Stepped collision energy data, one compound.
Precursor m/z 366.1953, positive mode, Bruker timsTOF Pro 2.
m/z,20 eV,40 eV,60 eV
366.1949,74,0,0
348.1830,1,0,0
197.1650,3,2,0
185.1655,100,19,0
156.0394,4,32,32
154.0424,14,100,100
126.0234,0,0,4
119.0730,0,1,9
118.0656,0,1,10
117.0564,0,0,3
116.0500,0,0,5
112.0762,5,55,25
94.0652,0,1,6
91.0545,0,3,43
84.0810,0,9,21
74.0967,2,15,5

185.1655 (C10H21N2O+) is most intense at low collision energy but is overtaken by 154.0424 (C8H9ClN+) at high collision energy.
Question: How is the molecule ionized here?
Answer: [M+H]+
Question: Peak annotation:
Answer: 185.1655 C10H21N2O+, 154.0424 C8H9ClN+, 118.0656 C8H8N+, 112.0762 C6H10NO+, 91.0545 C7H7+, 84.0810 C5H10N+, 74.0967 C4H12N+
Question: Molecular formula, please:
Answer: C19H28ClN3O2
Question: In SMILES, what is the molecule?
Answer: Cc1ccc(Cl)c(NCC(=O)N2CCC(C(=O)N(C)C(C)C)CC2)c1
